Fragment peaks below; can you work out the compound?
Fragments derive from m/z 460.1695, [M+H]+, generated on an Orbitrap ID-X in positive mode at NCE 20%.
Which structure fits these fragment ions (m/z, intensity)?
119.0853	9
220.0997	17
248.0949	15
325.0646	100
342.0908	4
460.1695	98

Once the [M+H]+ adduct is accounted for, M = 460.1695 - 1.0073 = 459.1622 Da.
Of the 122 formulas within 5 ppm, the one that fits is C26H25N3O3S (+1.2 ppm, RDBE 16).
MS2 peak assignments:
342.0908 C17H16N3O3S+, loss of C9H10
248.0949 C16H12N2O+, loss of C10H14NO2S
119.0853 C9H11+, loss of C17H15N3O3S
Parts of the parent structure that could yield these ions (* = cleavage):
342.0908 *NC(=O)c1c(NS(C)(=O)=O)c(-c2ccccc2)nc2ccccc12
119.0853 *C(CC)c1ccccc1
The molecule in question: Pavinetant (C26H25N3O3S), SMILES CCC(NC(=O)c1c(NS(C)(=O)=O)c(-c2ccccc2)nc2ccccc12)c1ccccc1.
